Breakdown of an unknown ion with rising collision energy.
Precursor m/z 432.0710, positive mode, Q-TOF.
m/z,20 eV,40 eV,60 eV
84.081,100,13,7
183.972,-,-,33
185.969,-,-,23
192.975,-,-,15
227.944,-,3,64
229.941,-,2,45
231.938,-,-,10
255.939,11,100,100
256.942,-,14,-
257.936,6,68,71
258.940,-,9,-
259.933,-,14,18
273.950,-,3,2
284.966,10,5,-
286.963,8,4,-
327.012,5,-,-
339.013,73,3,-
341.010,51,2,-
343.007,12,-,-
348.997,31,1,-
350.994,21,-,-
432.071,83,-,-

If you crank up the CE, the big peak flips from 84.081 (C5H10N+) to 255.939 (C10H4Cl2NOS+).
Question: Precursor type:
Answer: [M+H]+
Question: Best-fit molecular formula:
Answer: C21H19Cl2N3OS
Question: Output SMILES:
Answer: O=C(c1csc(-c2ccc(Cl)c(Cl)c2)n1)N1CCC(Nc2ccccc2)CC1
Question: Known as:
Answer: 1-[2-(3,4-dichlorophenyl)-1,3-thiazole-4-carbonyl]-N-phenylpiperidin-4-amine
